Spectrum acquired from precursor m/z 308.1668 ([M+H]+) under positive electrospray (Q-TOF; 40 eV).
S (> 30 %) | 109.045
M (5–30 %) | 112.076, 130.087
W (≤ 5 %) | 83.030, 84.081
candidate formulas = C12H26ClN5S (-0.7 ppm), C17H22FNO3 (+3.7 ppm), C12H23ClFN5O (+6.5 ppm), C12H22F5NO2 (+8.0 ppm); 20 CHNOPSFCl formulas within 10 ppm
formula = C17H22FNO3
fragments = 130.087 C6H12NO2+; 112.076 C6H10NO+; 109.045 C7H6F+
smiles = CC(CCc1ccccc1F)C(=O)N1CCC(C(=O)O)CC1
